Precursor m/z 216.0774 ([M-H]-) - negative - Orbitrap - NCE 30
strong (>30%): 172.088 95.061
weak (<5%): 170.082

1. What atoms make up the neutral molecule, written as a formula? C11H11N3O2
2. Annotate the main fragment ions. 172.088 C10H10N3-; 95.061 C5H7N2-
3. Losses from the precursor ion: CO2 (carbon dioxide) to 172.088
4. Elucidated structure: Cc1cc(C)n(-c2ccc(C(=O)O)cn2)n1
